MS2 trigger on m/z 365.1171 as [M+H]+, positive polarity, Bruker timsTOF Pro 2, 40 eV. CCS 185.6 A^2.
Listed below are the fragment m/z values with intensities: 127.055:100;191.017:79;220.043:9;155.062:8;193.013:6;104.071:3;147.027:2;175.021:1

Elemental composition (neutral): C17H20N2O5S. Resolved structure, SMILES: CC(C)(NC(=O)CCNS(=O)(=O)c1ccc2ccccc2c1)C(=O)O.
